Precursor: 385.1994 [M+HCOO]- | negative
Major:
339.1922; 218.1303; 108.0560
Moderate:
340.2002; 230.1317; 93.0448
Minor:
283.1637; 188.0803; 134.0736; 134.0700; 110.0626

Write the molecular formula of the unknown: C18H24N6O
Exercise: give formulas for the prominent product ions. 339.1922 C18H23N6O-, 218.1303 C12H16N3O-, 108.0560 C5H6N3-
Propose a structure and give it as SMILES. Cc1nccc(NCC2CCC(=O)N(C3CC3)C2c2cnn(C)c2)n1
Instrument: Bruker timsTOF Pro 2
Energy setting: 40 eV
CCS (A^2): 193.1
